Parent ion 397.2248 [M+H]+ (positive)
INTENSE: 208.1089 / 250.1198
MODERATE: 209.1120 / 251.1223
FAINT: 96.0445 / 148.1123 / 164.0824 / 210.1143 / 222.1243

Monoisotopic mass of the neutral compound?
396.2161
Which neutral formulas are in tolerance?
C19H29FN4O4 (+0.6 ppm), C22H28N4O3 (+3.5 ppm), C19H32N4O3S (-5.0 ppm), C16H33FN4O4S (-7.9 ppm); 62 CHNOPSFCl formulas within 10 ppm
Which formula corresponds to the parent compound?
C22H28N4O3
What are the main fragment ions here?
250.1198 C12H16N3O3+; 222.1243 C11H16N3O2+; 208.1089 C10H14N3O2+; 148.1123 C10H14N+
Elucidated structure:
Cc1nc(N2CCOCC2)[nH]c(=O)c1CCC(=O)N1Cc2ccccc2CC1C
Instrument:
Bruker timsTOF Pro 2
CE:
40 eV
Collision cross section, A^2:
206.6
